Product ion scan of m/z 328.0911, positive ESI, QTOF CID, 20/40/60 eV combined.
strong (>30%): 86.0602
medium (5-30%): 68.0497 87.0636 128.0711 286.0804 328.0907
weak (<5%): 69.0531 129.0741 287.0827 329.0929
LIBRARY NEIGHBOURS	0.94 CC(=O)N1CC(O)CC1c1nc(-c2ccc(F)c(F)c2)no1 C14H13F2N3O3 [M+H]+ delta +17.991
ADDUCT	[M+H]+
CANDIDATE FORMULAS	C10H14N7O4P (-2.0 ppm), C14H12F3N3O3 (+2.3 ppm), C11H13N5O7 (+7.1 ppm), C22H14ClN (+7.2 ppm), C14H18ClN3O2S (+9.2 ppm); 70 CHNOPSFCl formulas within 10 ppm
FORMULA	C14H12F3N3O3
FRAGMENTS	286.0804 C12H11F3N3O2+, 128.0711 C6H10NO2+, 86.0602 C4H8NO+, 68.0497 C4H6N+
NEUTRAL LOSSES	C2H2O (ketene) to 286.0804
SMILES	CC(=O)N1CC(O)CC1c1nc(-c2cc(F)c(F)c(F)c2)no1
